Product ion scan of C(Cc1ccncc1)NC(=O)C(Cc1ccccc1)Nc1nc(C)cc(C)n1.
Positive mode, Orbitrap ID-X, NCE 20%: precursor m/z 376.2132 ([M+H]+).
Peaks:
106.065 19 C7H8N+
226.134 93 C14H16N3+
254.128 100 C15H16N3O+
271.155 25 C15H19N4O+
376.213 14 C22H26N5O+
